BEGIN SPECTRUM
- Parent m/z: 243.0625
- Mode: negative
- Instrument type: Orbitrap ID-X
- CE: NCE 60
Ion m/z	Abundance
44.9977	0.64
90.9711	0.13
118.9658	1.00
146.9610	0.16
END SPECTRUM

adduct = [M-H]-
formula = C9H12N2O6
